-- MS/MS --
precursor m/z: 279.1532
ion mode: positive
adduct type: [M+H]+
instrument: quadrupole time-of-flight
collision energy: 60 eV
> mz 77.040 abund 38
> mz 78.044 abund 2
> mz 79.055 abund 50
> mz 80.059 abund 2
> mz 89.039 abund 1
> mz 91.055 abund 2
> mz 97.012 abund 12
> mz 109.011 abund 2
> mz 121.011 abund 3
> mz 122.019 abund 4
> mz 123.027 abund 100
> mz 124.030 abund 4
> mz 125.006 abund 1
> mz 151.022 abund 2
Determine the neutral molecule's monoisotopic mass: 278.1453. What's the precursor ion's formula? C15H23N2OS+. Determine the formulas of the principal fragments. 123.027 C7H7S+, 122.019 C7H6S+, 121.011 C7H5S+, 97.012 C5H5S+, 79.055 C6H7+, 77.040 C6H5+. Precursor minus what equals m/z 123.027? C8H16N2O. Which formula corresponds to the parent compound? C15H22N2OS. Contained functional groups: amide; secondary amine; piperidine; thiophene. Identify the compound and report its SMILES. C(NC)C1CCCN(C(=O)c2sccc2C2CC2)C1.
